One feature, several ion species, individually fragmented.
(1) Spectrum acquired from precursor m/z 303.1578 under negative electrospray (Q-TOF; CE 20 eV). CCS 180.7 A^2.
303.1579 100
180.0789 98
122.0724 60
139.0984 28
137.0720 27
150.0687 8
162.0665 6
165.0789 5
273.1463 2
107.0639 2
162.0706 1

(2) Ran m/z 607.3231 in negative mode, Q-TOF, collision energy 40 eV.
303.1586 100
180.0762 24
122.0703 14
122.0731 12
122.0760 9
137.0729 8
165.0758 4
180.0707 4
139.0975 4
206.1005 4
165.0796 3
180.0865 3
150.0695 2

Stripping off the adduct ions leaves 304.1651 from 303.1578 as [M-H]-; 304.1652 from 607.3231 as [2M-H]-.
FORMULA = C14H20N6O2
FRAGMENTS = from the [M-H]- precursor, 180.0789 C8H10N3O2-, 150.0687 C7H8N3O-, 139.0984 C6H11N4-, 137.0720 C7H9N2O-, 122.0724 C6H8N3-
SMILES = CCc1nc(C(C)NC(=O)c2c[nH]nc2C2CCOC2)n[nH]1
NAME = N-[1-(5-ethyl-1H-1,2,4-triazol-3-yl)ethyl]-3-(oxolan-3-yl)-1H-pyrazole-4-carboxamide
